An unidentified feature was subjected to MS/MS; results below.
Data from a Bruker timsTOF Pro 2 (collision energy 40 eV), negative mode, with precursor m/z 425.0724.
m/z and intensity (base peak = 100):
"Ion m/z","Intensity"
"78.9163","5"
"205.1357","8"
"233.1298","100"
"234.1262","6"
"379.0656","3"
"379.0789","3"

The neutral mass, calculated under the [M+HCOO]- assumption, is 425.0724 - 44.9982 = 380.0742 Da.
Elemental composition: C17H21BrN2O3, +1.7 ppm, RDBE 8.
Reading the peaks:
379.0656 C17H20BrN2O3-, loss of formic acid from the adduct (CH2O2)
233.1298 C13H17N2O2-, loss of C5H5BrO3
205.1357 C12H17N2O-, loss of C6H5BrO4
These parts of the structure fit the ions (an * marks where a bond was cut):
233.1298 *C(=O)NCC(=O)NC12CC3CC(CC(C3)C1)C2
205.1357 *NCC(=O)NC12CC3CC(CC(C3)C1)C2
Taken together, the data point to O=C(NCC(=O)NC12CC3CC(CC(C3)C1)C2)c1ccc(Br)o1 (C17H21BrN2O3).
